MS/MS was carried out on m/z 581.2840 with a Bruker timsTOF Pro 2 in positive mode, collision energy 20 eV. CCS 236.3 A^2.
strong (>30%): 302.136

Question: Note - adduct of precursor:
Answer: [2M+Na]+
Question: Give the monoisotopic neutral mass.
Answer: 279.1471
Question: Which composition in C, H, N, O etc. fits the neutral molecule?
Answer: C15H21NO4
Question: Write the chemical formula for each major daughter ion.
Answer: 302.136 C15H21NNaO4+
